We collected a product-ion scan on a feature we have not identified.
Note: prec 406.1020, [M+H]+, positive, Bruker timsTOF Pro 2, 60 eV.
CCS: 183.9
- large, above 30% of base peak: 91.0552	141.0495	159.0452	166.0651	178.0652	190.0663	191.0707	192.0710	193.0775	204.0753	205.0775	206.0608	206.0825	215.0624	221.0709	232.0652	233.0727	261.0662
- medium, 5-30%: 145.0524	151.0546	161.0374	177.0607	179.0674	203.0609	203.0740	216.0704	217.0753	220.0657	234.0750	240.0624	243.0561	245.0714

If [M+H]+ is correct, the neutral compound is 406.1020 - 1.0073 = 405.0947 Da.
formula_candidates=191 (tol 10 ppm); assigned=C19H14F3N3O4; error=+2.7 ppm; rdbe=13
With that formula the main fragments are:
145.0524 C9H7NO+, loss of C10H8F3N2O3
141.0495 C8H7F2+, loss of C11H8FN3O4
Correct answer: O=[N+]([O-])c1ccc2[nH]c(=O)cc(C(=O)N(C)Cc3cccc(C(F)(F)F)c3)c2c1 with formula C19H14F3N3O4
